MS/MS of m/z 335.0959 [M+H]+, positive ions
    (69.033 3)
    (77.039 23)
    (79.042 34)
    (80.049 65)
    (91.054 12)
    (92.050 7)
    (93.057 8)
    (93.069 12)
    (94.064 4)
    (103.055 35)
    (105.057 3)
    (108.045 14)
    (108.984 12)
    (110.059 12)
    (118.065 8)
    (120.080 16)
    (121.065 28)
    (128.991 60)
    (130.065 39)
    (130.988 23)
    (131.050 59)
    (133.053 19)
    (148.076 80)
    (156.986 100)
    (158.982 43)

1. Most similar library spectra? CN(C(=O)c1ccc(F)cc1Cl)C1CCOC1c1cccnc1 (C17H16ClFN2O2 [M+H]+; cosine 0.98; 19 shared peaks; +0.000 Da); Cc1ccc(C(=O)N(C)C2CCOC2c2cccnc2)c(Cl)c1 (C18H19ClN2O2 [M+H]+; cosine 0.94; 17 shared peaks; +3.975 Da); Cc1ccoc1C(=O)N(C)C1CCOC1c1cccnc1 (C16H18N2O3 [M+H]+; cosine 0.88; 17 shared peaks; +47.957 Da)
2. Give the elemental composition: C17H16ClFN2O2
3. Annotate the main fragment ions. 80.049 C5H6N+; 79.042 C5H5N+; 77.039 C6H5+
4. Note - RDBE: 10
5. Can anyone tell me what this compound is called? 4-chloro-2-fluoro-N-methyl-N-[(2R,3S)-2-(pyridin-3-yl)oxolan-3-yl]benzamide
6. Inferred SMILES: CN(C(=O)c1ccc(Cl)cc1F)C1CCOC1c1cccnc1
7. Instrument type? Bruker timsTOF Pro 2
8. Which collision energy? 60 eV
9. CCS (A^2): 176.5
